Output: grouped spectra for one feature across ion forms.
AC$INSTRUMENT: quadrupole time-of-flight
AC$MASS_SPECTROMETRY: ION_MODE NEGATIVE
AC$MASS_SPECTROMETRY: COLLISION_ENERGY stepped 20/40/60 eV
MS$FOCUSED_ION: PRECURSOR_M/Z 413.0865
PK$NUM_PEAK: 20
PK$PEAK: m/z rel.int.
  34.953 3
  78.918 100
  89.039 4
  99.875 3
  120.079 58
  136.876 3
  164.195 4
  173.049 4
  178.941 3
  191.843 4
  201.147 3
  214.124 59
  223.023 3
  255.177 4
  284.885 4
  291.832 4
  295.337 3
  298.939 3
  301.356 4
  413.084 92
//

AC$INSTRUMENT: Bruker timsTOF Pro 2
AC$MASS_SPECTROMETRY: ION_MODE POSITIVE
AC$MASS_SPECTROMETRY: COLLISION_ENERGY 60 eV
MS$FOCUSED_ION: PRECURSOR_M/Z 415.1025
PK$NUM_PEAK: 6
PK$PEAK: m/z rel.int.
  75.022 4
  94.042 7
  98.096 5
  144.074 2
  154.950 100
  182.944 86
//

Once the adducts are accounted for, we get 414.0938 from 413.0865 as [M-H]-, 414.0952 from 415.1025 as [M+H]+.
formula	C21H23BrN2O2
fragments	from the [M+H]+ precursor, 182.944 C7H4BrO+; 154.950 C6H4Br+; 98.096 C6H12N+; 94.042 C6H6O+; 75.022 C6H3+
smiles	CCc1ccc(NC(=O)C2CCN(C(=O)c3ccc(Br)cc3)CC2)cc1
name	1-(4-bromobenzoyl)-N-(4-ethylphenyl)piperidine-4-carboxamide
